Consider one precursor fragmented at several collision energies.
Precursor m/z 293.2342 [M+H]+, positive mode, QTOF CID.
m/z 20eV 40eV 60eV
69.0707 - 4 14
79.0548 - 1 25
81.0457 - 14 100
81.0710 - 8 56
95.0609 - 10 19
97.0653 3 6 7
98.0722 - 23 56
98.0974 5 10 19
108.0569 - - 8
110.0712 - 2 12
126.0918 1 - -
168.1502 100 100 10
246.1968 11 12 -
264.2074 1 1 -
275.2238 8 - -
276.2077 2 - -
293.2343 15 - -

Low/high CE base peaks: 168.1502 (C9H18N3+) / 81.0457 (C4H5N2+).
Fragments	246.1968 C15H24N3+, 168.1502 C9H18N3+, 110.0712 C5H8N3+, 98.0974 C6H12N+, 98.0722 C4H8N3+, 95.0609 C5H7N2+, 81.0710 C6H9+, 81.0457 C4H5N2+
Formula	C16H28N4O
Smiles	Cc1c(NC(=O)C2(CN)CCCC2)cnn1CCC(C)C
